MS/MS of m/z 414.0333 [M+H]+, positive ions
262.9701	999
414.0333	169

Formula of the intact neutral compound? C20H16BrNO4. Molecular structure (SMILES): COc1c(C(=O)Nc2ccc3c(c2)OCCO3)cc2ccccc2c1Br. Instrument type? Orbitrap ID-X. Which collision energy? NCE 20.
